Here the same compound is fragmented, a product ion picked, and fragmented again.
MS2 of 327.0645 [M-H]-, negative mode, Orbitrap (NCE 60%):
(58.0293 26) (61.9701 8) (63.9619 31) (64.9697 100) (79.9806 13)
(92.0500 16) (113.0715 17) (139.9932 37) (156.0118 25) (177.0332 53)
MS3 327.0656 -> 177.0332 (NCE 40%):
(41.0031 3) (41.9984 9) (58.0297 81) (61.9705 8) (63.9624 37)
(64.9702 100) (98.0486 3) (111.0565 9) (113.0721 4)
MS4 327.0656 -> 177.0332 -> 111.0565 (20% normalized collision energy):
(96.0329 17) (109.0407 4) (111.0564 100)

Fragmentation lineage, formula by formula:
C13H15N2O6S- -(C8H6O3)-> C5H9N2O3S- -(H2O2S)-> C5H7N2O-
- Elemental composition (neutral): C13H16N2O6S
- SMILES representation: COc1ccc(S(=O)(=O)NC2CC(=O)N(C)C2)cc1C(=O)O
- Name: 2-methoxy-5-[(1-methyl-5-oxopyrrolidin-3-yl)sulfamoyl]benzoic acid
